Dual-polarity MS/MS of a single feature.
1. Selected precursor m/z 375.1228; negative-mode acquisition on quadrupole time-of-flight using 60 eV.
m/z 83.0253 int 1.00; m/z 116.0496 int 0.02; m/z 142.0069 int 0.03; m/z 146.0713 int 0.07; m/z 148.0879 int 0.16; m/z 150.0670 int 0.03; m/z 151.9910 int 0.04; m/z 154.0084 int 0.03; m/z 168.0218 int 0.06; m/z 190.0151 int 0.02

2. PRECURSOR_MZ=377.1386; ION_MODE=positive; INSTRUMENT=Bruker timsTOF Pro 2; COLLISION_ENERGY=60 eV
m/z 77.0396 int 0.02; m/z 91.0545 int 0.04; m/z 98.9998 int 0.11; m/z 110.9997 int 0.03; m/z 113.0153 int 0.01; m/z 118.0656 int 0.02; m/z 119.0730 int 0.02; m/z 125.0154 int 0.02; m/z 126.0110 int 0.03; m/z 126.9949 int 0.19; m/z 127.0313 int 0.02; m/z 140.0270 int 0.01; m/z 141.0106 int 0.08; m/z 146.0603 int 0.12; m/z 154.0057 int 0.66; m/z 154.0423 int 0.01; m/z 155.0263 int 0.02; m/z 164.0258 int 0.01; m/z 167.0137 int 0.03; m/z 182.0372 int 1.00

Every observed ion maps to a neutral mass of 376.1301 from 375.1228 as [M-H]-, 376.1313 from 377.1386 as [M+H]+.
Q: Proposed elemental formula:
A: C18H21ClN4O3
Q: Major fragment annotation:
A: from the [M-H]- precursor, 168.0218 C8H7ClNO-; 151.9910 C7H3ClNO-; 148.0879 C8H10N3-; 146.0713 C8H8N3-; 83.0253 C3H3N2O-
Q: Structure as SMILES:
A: Cc1nc(C2(NC(=O)CN3CCOc4ccc(Cl)cc43)CCCC2)no1
